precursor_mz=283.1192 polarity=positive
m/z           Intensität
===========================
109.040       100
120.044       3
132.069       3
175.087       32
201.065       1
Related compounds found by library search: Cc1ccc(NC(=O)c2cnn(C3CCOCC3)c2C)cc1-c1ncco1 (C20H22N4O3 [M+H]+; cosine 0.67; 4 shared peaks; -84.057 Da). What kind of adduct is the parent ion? [M+H]+. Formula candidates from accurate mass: C15H14N4O2 (+0.9 ppm), C15H22OS2 (+2.5 ppm), C12H15FN4O3 (-3.2 ppm), C11H22O6S (-6.3 ppm); 27 CHNOPSFCl formulas within 10 ppm. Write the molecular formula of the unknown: C15H14N4O2. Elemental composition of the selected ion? C15H15N4O2+. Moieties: amide; benzene ring; pyrazole. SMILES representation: Cc1cc(C(=O)Nc2cccc(-c3ncc(C)o3)c2)[nH]n1. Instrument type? Bruker timsTOF Pro 2. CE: 40 eV. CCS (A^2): 170.8.
